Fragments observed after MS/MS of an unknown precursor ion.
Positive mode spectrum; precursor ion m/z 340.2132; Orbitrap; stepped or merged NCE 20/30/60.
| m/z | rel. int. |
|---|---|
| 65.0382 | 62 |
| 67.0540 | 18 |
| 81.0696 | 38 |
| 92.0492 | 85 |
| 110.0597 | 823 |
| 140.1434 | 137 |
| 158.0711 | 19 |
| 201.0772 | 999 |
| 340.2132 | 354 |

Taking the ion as [M+H]+, the neutral mass is 340.2132 - 1.0073 = 339.2059 Da.
11 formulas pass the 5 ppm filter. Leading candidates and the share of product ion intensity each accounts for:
C19H25N5O 0.0 ppm, 100%
C11H27ClFN9 -0.8 ppm, 55%
C19H33NS2 +1.4 ppm, 61%
m/z 110.0597: C6H8NO+ (C19H25N5O); unassigned (C19H33NS2).
Note: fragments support C19H25N5O best. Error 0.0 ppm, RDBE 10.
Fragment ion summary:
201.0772 C10H9N4O+, loss of C9H17N
140.1434 C9H18N+, loss of C10H8N4O
110.0597 C6H8NO+, loss of C13H18N4
92.0492 C6H6N+, loss of C13H20N4O
81.0696 C6H9+, loss of C13H17N5O
65.0382 C5H5+, loss of C14H21N5O
Putative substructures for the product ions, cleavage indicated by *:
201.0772 *C(=O)Nc1cnn(Cc2ccccn2)c1
140.1434 *N1CCC(C)C2(CCC2)C1
92.0492 *Cc1ccccn1
81.0696 *C(C)C1(*)CCC1
Solution: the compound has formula C19H25N5O and SMILES CC1CCN(C(=O)Nc2cnn(Cc3ccccn3)c2)CC12CCC2.
